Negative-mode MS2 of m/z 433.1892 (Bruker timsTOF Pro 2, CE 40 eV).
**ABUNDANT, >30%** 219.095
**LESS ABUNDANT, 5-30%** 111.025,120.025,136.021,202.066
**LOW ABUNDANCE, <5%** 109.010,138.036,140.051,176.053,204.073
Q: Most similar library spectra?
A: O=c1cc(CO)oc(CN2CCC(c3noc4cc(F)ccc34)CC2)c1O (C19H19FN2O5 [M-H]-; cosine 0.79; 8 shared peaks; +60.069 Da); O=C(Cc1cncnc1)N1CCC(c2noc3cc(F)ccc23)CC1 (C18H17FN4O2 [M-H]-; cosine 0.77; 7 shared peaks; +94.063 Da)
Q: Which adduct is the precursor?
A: [M+HCOO]-
Q: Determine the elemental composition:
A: C20H25FN4O3
Q: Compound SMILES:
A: CN1CCC(CNC(=O)N2CCC(c3noc4cc(F)ccc34)CC2)CC1=O
